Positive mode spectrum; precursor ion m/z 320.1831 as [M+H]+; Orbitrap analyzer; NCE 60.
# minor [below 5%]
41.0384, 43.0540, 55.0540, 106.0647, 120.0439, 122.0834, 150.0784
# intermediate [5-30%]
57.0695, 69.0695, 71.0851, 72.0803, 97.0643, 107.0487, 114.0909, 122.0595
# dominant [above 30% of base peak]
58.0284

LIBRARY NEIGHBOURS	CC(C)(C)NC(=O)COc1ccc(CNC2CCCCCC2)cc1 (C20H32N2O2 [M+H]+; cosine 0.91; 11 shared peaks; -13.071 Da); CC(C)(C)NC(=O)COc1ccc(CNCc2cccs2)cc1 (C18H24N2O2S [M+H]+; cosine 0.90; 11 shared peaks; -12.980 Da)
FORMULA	C14H21N7O2
PRECURSOR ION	C14H22N7O2+
SMILES	CC(C)(C)NC(=O)COc1ccc(CNn2nnnc2N)cc1
